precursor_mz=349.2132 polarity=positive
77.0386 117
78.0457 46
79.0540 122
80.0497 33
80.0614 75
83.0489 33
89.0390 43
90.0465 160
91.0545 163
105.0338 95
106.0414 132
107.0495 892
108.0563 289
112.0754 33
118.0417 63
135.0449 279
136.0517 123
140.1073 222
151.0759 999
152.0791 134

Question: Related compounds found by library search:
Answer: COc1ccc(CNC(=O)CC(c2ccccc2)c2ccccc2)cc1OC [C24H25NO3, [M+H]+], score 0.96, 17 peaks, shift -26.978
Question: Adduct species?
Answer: [M+H]+
Question: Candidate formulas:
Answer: C18H33ClO4 (-2.3 ppm), C19H28N2O4 (+2.9 ppm), C17H30F2N2OS (+3.5 ppm), C16H30ClFN4O (-9.5 ppm); 31 CHNOPSFCl formulas within 10 ppm
Question: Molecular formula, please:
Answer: C19H28N2O4
Question: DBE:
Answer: 7
Question: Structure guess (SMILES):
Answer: COc1ccc(CN(C)C(=O)C(C)N2CC(O)(C3CC3)C2)cc1OC
Question: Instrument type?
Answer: Bruker timsTOF Pro 2
Question: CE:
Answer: 60 eV
Question: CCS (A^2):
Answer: 182.0
